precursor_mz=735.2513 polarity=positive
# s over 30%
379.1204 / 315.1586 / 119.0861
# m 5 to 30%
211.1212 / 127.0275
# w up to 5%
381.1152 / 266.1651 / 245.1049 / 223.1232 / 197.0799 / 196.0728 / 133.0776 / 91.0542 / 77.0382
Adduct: [2M+Na]+
Neutral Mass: 356.1307
Formula: C18H20N4O2S
Fragments: 119.0861 C9H11+
Smiles: CCn1c(-c2ccccn2)nnc1S(=O)(=O)Cc1cc(C)cc(C)c1
Instrument: Bruker timsTOF Pro 2
Collision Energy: 60 eV
Ccs: 263.2
